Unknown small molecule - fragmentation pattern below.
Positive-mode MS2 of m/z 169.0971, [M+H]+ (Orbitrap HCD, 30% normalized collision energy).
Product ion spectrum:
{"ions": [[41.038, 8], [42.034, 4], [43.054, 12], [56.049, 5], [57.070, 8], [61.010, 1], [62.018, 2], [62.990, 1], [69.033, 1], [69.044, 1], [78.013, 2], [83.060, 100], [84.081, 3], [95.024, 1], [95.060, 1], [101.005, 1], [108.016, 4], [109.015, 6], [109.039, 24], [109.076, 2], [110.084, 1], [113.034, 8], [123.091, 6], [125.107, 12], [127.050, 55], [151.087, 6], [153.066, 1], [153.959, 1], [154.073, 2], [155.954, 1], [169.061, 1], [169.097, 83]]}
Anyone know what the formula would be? C8H12N2O2. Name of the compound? 1-methyl-5-(propan-2-yl)-1H-pyrazole-4-carboxylic acid. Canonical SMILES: CC(C)c1c(C(=O)O)cnn1C.
